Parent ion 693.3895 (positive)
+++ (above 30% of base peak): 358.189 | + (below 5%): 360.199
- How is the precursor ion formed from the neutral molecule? [2M+Na]+
- Formula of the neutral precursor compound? C21H25N3O
- MS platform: Bruker timsTOF Pro 2
- Energy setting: 40 eV
- CCS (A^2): 254.9
